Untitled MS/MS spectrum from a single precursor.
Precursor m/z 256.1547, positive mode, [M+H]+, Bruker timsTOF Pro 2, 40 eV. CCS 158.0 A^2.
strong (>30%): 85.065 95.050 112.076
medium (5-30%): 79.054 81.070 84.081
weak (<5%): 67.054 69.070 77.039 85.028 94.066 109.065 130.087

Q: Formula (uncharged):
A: C13H21NO4
Q: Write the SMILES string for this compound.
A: O=C(CC1CCCCO1)NC1CCCC1C(=O)O
